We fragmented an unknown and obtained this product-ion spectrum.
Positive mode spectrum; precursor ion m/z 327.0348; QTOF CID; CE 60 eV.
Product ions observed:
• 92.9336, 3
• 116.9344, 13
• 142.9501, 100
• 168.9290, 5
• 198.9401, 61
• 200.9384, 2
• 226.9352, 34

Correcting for [M+H]+, the parent compound comes out at 327.0348 - 1.0073 = 326.0275 Da.
Allowing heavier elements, C13H15BrN2O3 fits at +2.8 ppm (RDBE 7).
So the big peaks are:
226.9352 C8H4BrO3+, loss of C5H12N2
198.9401 C7H4BrO2+, loss of C6H12N2O
168.9290 C6H2BrO+, loss of C7H14N2O2
142.9501 C5H4Br+, loss of C8H12N2O3
Structural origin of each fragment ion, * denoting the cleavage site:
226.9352 *C(=O)c1cc(Br)c2c(c1)OCO2
198.9401 *c1cc(Br)c2c(c1)OCO2
Our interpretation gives 1-[1-(7-bromo-1,3-dioxaindane-5-carbonyl)pyrrolidin-3-yl]methanamine (C13H15BrN2O3): NCC1CCN(C(=O)c2cc(Br)c3c(c2)OCO3)C1
